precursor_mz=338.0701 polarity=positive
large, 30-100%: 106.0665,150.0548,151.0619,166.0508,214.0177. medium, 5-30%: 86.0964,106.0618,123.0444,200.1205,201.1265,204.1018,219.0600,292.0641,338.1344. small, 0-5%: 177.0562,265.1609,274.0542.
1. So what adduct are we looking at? [M+H]+
2. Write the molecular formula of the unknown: C15H15NO6S
3. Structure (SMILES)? COc1ccc(O)c(S(=O)(=O)Nc2cccc(CC(=O)O)c2)c1
4. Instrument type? Bruker timsTOF Pro 2
5. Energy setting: 20 eV
